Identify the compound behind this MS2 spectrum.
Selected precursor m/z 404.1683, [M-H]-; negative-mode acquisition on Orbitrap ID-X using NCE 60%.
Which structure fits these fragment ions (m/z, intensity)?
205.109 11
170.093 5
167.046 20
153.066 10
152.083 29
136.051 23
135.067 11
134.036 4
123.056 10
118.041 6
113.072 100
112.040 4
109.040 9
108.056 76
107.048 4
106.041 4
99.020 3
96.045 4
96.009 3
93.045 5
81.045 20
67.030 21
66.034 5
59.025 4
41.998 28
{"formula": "C17H23N7O5", "groups": "amide; imide; urea; pyrrolidine; imidazole", "name": "Taltirelin", "smiles": "CN1C(=O)CC(C(=O)NC(Cc2cnc[nH]2)C(=O)N2CCCC2C(N)=O)NC1=O"}
